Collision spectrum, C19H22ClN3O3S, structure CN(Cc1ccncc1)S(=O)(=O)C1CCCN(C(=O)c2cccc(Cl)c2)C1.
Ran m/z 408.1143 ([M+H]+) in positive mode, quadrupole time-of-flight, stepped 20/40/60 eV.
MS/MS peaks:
(408.115, 38) / (344.153, 30) / (138.995, 100) / (122.084, 97) / (121.076, 51) / (111.000, 33) / (107.061, 39)
